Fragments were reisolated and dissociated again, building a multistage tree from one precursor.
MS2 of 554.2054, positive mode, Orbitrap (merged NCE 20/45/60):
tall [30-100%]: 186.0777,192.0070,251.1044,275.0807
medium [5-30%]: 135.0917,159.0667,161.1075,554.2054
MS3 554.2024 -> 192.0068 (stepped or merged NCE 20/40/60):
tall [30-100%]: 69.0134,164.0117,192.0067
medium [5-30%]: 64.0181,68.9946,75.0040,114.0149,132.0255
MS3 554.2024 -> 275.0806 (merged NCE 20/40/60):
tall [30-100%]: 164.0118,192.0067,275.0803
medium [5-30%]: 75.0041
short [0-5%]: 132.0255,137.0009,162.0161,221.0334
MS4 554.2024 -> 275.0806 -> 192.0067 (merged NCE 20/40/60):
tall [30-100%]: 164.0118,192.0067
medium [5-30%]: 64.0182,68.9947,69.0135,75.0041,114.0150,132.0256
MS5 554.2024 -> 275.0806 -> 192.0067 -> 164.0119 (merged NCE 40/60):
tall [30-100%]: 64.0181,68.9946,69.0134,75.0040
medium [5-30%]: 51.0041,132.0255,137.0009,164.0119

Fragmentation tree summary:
C26H24F4N9O+ -(C19H22N8)-> C7H2F4NO+
C26H24F4N9O+ -(C14H13N7)-> C12H11F4N2O+ -(C5H9N)-> C7H2F4NO+ -(CO)-> C6H2F4N+
ADDUCT	[M+H]+
FORMULA	C26H23F4N9O
NAME	Itacitinib
SMILES	N#CCC1(n2cc(-c3ncnc4[nH]ccc34)cn2)CN(C2CCN(C(=O)c3ccnc(C(F)(F)F)c3F)CC2)C1
